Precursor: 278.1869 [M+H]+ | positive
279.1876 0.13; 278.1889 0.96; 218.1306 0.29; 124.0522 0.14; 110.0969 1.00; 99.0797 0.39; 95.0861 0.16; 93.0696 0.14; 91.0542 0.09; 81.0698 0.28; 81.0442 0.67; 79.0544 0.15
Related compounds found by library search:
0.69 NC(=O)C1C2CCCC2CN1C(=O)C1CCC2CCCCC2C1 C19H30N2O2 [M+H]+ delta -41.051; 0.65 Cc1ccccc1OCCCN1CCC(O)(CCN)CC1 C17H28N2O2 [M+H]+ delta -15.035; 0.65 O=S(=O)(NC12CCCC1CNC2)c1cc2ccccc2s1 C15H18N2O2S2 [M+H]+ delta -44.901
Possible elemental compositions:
C8H23N9S (-0.3 ppm), C12H24FN3O3 (-2.0 ppm), C15H23N3O2 (+2.2 ppm), C14H28ClNO2 (-4.4 ppm), C10H24ClN7 (+5.2 ppm); 7 CHNOPSFCl formulas within 10 ppm
From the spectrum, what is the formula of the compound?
C15H23N3O2
Can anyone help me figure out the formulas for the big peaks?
110.0969 C7H12N+; 99.0797 C6H11O+; 81.0442 C4H5N2+
Count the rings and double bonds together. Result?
6
Best-matching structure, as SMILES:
CCCOC1(CNC(=O)c2cnccn2)CCCCC1
MS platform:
Bruker timsTOF Pro 2
Which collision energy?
stepped 20/40/60 eV
Collision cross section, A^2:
179.8
